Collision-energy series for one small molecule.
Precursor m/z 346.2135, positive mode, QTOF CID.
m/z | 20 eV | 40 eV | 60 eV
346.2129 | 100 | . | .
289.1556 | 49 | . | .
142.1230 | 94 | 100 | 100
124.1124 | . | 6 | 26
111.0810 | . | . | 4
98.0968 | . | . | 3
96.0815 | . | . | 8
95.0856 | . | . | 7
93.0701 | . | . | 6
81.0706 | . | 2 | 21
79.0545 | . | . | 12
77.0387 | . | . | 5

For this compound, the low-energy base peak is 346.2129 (C19H28N3O3+) and the high-energy base peak is 142.1230 (C8H16NO+).
1. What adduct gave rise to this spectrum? [M+H]+
2. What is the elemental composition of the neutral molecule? C19H27N3O3
3. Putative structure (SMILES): O=C(NC1CC1)c1ccccc1NC(=O)CN1CCCC(CCO)C1
